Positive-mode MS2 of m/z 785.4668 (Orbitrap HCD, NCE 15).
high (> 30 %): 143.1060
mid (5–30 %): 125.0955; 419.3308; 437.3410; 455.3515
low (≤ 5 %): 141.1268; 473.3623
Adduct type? [M+H]+. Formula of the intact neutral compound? C41H68O14. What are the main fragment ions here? 455.3515 C30H47O3+; 437.3410 C30H45O2+; 419.3308 C30H43O+; 143.1060 C8H15O2+; 125.0955 C8H13O+. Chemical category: Steroidal glycosides. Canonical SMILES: CC(C)(O)C1CCC(C)(C2C(O)CC3(C)C4CC(OC5OC(CO)C(O)C(O)C5O)C5C(C)(C)C(OC6OCC(O)C(O)C6O)CCC56CC46CCC23C)O1. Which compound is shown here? Astragaloside IV. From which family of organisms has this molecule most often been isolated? Fabaceae.
